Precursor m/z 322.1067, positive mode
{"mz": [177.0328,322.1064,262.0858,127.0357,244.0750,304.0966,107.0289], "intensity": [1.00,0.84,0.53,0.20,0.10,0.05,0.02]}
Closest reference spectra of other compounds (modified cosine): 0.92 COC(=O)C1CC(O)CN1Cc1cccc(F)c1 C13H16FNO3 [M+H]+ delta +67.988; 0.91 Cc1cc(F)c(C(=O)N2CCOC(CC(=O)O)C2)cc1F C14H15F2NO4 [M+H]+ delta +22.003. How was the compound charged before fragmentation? [M+H]+. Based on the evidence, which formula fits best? C14H15F4NO3. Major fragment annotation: 304.0966 C14H14F4NO2+, 262.0858 C12H12F4NO+, 244.0750 C12H10F4N+, 177.0328 C8H5F4+, 127.0357 C7H5F2+. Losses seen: H2O (water) to 304.0966. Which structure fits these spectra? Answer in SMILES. COC(=O)C1CC(O)CN1Cc1cc(F)cc(C(F)(F)F)c1. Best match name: methyl 1-{[3-fluoro-5-(trifluoromethyl)phenyl]methyl}-4-hydroxypyrrolidine-2-carboxylate. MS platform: Bruker timsTOF Pro 2. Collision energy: 20/40/60 eV combined. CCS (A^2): 166.5.
